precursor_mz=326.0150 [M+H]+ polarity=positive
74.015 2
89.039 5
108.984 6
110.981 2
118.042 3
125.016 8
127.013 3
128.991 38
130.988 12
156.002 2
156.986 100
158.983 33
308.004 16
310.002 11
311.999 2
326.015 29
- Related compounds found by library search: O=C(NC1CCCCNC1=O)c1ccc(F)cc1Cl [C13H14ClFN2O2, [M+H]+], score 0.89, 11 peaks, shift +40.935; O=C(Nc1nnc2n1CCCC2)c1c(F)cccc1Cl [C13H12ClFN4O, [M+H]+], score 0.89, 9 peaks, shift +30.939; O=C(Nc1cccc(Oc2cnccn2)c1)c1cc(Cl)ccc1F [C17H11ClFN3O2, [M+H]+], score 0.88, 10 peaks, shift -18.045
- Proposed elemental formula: C15H10Cl2FNO2
- Determine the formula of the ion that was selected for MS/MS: C15H11Cl2FNO2+
- What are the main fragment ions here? 308.004 C15H9Cl2FNO+, 156.986 C7H3ClFO+, 128.991 C6H3ClF+, 125.016 C7H6Cl+, 108.984 C6H2Cl+
- Detected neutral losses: H2O (water) to 308.004
- List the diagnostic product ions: 125.016 = chlorobenzyl
- Detected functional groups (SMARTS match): amide, benzene ring, aryl fluoride, aryl chloride
- Deduced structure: O=C(Nc1cc(Cl)cc2c1OCC2)c1ccc(F)cc1Cl
- What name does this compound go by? 2-chloro-N-(5-chloro-2,3-dihydro-1-benzofuran-7-yl)-4-fluorobenzamide
- Instrument: Bruker timsTOF Pro 2
- Which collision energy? 20/40/60 eV combined
- Collision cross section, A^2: 165.8
